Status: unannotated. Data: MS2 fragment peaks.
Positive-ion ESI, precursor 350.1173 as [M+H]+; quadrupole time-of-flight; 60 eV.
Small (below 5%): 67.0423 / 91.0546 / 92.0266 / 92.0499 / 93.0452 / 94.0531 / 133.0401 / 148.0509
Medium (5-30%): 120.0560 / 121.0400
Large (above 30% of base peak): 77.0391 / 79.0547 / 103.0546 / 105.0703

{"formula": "C16H19N3O4S", "smiles": "COC(=O)c1cc(C2CN(S(=O)(=O)c3ccc(C)cc3C)C2)n[nH]1"}
